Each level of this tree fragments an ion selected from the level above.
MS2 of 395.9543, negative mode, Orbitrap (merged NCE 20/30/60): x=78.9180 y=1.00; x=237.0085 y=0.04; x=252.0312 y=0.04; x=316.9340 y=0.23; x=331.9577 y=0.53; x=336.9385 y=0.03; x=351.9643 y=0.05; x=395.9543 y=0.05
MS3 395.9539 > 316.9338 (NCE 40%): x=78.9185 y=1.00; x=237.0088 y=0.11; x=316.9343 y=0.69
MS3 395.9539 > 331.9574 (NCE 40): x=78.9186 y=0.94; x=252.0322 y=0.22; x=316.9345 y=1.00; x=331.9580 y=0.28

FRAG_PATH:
C15H9BrClFN3O2- -(C2H4FO2)-> C13H5BrClN3-
C15H9BrClFN3O2- -(CHFO2)-> C14H8BrClN3-
{"adduct": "[M-H]-", "formula": "C15H10BrClFN3O2", "class": "Benzenoids > Benzene and substituted derivatives > Benzoic acids and derivatives", "smiles": "Cn1cnc2c(F)c(Nc3ccc(Br)cc3Cl)c(C(=O)O)cc21"}
